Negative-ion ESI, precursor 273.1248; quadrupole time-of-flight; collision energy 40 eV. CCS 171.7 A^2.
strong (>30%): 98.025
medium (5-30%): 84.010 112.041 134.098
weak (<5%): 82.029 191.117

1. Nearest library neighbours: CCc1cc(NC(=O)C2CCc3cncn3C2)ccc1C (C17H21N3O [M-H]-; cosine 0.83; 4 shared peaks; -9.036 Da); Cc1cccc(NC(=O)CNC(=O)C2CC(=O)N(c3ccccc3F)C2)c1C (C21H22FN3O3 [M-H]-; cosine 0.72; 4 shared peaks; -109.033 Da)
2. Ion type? [M-H]-
3. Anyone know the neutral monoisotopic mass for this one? 274.1317
4. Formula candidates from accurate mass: C15H18N2O3 (+1.2 ppm), C13H20F2N2S (+2.0 ppm), C10H18F4N2O2 (+6.0 ppm), C9H20F2N2O5 (-7.1 ppm); 18 CHNOPSFCl formulas within 10 ppm
5. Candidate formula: C15H18N2O3
6. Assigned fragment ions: 134.098 C9H12N-, 112.041 C5H6NO2-, 98.025 C4H4NO2-, 84.010 C3H2NO2-
7. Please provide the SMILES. CC(C)c1ccc(NC(=O)CN2C(=O)CCC2=O)cc1
